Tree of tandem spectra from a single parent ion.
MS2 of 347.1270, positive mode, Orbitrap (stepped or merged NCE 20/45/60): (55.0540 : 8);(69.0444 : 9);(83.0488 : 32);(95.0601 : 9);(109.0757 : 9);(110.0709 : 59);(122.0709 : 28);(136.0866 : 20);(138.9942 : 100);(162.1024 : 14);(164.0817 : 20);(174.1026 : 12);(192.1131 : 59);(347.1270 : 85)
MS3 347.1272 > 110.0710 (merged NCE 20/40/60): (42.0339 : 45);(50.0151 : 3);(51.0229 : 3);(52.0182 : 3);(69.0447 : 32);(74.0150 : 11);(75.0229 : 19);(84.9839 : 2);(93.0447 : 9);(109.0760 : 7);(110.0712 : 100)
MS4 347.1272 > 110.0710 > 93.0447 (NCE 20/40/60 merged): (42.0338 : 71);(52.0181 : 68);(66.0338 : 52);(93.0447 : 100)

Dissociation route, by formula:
C17H20ClN4O2+ -(C12H12ClNO2)-> C5H8N3+ -(H3N)-> C5H5N2+
ADDUCT	[M+H]+
FORMULA	C17H19ClN4O2
SMILES	O=C(NC1CCOCC1Nc1ccnc(C)n1)c1ccc(Cl)cc1
